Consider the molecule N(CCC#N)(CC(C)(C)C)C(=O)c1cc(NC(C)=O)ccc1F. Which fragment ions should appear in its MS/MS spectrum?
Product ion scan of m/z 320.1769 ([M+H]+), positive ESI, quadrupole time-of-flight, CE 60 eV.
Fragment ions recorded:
mz           Abundance
=========================
83.029       45
110.040      100
111.024      24
112.056      30
137.051      13
138.035      35
152.051      19
180.046      55
